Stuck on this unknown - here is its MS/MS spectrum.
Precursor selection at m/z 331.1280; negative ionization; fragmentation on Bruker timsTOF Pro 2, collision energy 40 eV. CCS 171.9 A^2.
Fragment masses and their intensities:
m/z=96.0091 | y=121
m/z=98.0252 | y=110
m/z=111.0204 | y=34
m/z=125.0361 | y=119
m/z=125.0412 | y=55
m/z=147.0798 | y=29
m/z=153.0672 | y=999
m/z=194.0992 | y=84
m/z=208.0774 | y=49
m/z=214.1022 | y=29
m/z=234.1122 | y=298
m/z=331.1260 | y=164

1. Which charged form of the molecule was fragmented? [M-H]-
2. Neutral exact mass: 332.1348
3. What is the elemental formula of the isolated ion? C15H18F3N2O3-
4. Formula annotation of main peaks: 234.1122 C11H15F3NO-, 153.0672 C7H9N2O2-, 125.0361 C5H5N2O2-, 98.0252 C4H4NO2-, 96.0091 C4H2NO2-
5. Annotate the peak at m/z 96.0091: C4H2NO2-
6. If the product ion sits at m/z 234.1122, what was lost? C4H3NO2
7. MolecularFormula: C15H19F3N2O3
8. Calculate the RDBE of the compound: 6
9. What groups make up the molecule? amide, imide, trifluoromethyl
10. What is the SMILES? O=C1CC(N(C(=O)C2CCCC(C(F)(F)F)C2)C2CC2)C(=O)N1
11. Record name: N-cyclopropyl-N-(2,5-dioxopyrrolidin-3-yl)-3-(trifluoromethyl)cyclohexane-1-carboxamide
